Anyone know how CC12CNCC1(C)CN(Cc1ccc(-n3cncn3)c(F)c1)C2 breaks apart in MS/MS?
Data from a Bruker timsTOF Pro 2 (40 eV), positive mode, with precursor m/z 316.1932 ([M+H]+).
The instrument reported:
> 96.024	2%
> 96.081	6%
> 102.034	5%
> 122.040	20%
> 149.051	73%
> 176.062	100%
> 271.135	12%
> 316.193	10%
